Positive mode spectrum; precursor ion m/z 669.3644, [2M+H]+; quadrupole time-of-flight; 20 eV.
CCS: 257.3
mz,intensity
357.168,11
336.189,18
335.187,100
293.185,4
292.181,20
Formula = C20H22N4O
Precursor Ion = C40H45N8O2+
Groups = tertiary amine, nitrile, urea, benzene ring
Smiles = N#Cc1ccccc1-c1ccc(CN2CCCN(C(N)=O)CC2)cc1
